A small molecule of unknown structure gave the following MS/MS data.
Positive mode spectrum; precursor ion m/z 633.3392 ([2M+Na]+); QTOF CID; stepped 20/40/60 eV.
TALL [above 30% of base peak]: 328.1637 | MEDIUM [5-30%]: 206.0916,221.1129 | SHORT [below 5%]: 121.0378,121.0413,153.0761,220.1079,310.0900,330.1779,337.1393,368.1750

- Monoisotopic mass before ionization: 305.1739
- Assignment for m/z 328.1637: C16H23N3NaO3+
- Which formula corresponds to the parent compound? C16H23N3O3
- Proposed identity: 3-methyl-1-{1-[2-(2-methylphenoxy)butanoyl]azetidin-3-yl}urea
- Please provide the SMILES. C1C(NC(=O)NC)CN1C(=O)C(CC)Oc1ccccc1C
